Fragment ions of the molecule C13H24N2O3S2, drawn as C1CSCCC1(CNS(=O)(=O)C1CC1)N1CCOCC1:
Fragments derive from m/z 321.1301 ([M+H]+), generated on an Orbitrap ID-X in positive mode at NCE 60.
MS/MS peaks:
(41.0384, 34)[C3H5+] (67.0538, 127) (70.0647, 181)[C4H8N+] (79.0538, 690) (81.0331, 60)[C5H5O+] (82.0647, 32)[C5H8N+] (85.0102, 192)[C4H5S+] (88.0752, 1000)[C4H10NO+] (94.0647, 33)[C6H8N+] (95.0488, 45)[C6H7O+] (101.0415, 33)[C5H9S+] (105.0001, 36)[C3H5O2S+] (113.0415, 845)[C6H9S+] (134.0265, 50)[C4H8NO2S+] (219.0915, 63)[C9H17NO3S+] (266.0747, 38)[C9H18N2O3S2+]
